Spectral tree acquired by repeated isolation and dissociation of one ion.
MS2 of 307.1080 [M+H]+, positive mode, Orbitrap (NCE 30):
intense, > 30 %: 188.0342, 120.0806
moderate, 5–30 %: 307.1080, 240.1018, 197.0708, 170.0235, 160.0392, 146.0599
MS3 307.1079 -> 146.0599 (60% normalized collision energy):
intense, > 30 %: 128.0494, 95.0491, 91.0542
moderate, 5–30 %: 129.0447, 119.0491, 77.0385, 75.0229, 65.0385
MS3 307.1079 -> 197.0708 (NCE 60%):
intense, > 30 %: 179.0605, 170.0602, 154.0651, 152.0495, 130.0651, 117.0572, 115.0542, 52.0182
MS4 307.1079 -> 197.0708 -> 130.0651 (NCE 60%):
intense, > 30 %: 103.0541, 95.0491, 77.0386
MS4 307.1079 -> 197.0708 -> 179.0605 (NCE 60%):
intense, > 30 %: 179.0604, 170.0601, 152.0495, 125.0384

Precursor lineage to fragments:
C18H15N2O3+ -(C9H7NO2)-> C9H8NO+
C18H15N2O3+ -(C6H6O2)-> C12H9N2O+ -(C3HNO)-> C9H8N+
C18H15N2O3+ -(C6H6O2)-> C12H9N2O+ -(H2O)-> C12H7N2+
What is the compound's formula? C18H14N2O3. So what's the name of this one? Tyrphostin AG 528. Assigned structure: N#CC(=Cc1ccc(O)c(O)c1)C(=O)N1CCc2ccccc21.
